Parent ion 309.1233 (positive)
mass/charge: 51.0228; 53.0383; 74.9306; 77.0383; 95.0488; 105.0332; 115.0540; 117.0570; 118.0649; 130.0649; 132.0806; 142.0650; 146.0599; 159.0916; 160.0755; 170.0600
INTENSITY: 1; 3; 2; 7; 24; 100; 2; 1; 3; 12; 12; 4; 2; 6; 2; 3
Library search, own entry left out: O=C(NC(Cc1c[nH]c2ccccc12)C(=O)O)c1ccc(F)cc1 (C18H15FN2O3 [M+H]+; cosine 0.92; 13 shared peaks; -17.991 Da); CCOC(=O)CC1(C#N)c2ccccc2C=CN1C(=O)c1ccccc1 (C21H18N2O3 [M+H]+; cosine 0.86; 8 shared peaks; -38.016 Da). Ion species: [M+H]+. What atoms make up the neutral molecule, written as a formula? C18H16N2O3. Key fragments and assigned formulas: 170.0600 C11H8NO+; 159.0916 C10H11N2+; 142.0650 C10H8N+; 132.0806 C9H10N+; 130.0649 C9H8N+; 105.0332 C7H5O+; 77.0383 C6H5+. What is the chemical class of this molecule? Benzene and substituted derivatives. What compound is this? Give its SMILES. c1(CC(NC(=O)c2ccccc2)C(=O)O)c[nH]c2ccccc12. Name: N-benzoyltryptophan. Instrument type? Orbitrap ID-X. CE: NCE 60.
